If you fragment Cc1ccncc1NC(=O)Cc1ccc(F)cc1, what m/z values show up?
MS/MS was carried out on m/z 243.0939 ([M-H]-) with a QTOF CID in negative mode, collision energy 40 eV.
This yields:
LARGE (over 30%): 107.0617; 109.0463; 135.0249
MEDIUM (5 to 30%): 133.0398
SMALL (up to 5%): 89.0398
CCS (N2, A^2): 156.0
